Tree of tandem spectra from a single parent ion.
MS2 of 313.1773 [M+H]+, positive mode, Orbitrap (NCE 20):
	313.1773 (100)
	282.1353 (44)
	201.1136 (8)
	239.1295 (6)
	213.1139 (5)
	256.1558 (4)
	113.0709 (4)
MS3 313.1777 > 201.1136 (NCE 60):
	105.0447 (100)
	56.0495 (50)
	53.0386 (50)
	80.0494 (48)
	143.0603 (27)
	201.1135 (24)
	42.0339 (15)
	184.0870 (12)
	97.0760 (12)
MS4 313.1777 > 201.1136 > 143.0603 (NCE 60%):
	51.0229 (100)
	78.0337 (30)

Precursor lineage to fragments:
C16H21N6O+ -(C5H8N2O)-> C11H13N4+ -(C2H6N2)-> C9H7N2+
Q: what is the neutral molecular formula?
C16H20N6O
SMILES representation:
c1(C)nc(-c2ccncc2)nc(N2CC(NC(=O)NC)C2)c1C
